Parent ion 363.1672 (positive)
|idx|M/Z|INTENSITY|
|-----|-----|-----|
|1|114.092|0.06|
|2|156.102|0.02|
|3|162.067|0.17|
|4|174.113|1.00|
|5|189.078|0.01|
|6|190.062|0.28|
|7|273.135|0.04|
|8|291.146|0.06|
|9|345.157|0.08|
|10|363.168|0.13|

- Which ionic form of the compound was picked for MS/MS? [M+H]+
- Deduce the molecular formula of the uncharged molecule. C17H22N4O5
- Losses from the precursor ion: H2O (water) to 345.157
- Inferred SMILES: Cc1[nH]c2ccnn2c(=O)c1CC(=O)N(CCC(=O)O)CC1CCCO1
- Instrument: Bruker timsTOF Pro 2
- CE: 20 eV
- Collision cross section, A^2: 180.8
